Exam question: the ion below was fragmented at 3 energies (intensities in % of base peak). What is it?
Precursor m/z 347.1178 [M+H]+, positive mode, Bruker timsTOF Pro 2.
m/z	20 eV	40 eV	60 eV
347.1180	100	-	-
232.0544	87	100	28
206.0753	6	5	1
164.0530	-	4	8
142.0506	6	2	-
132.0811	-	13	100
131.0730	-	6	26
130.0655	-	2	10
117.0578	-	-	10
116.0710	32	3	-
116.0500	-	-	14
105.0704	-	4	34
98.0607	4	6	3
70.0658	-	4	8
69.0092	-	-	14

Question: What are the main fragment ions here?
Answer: 232.0544 C11H10N3OS+; 116.0710 C5H10NO2+; 105.0704 C8H9+; 69.0092 C2HN2O+
Question: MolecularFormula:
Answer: C16H18N4O3S
Question: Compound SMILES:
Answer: Cc1cc(C)cc(-c2nnc(NC(=O)N3CCC(C(=O)O)C3)s2)c1
